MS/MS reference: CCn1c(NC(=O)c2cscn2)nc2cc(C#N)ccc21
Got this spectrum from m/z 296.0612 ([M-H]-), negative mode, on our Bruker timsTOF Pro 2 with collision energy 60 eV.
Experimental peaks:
> 30 %: 157.052 167.036 183.031
5–30 %: 83.990 140.025 182.046 191.036 192.057
CCS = 180.2
